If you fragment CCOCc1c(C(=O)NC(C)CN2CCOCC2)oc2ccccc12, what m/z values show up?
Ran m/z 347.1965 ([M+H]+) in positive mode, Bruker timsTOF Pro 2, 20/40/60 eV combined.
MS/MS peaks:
100.0761 | 436 C5H10NO+ / 103.0547 | 93 C8H7+ / 128.1075 | 349 C7H14NO+ / 131.0498 | 81 C9H7O+ / 145.0658 | 66 C10H9O+ / 159.0447 | 607 C10H7O2+ / 169.0978 | 124 C8H13N2O2+ / 171.0447 | 67 C11H7O2+ / 171.0793 | 60 / 186.0924 | 83 C12H12NO+ / 214.0868 | 640 C13H12NO2+ / 216.1027 | 979 C13H14NO2+ / 258.1135 | 182 C15H16NO3+ / 260.1288 | 146 C15H18NO3+ / 301.1555 | 431 C17H21N2O3+ / 347.1971 | 999 C19H27N2O4+
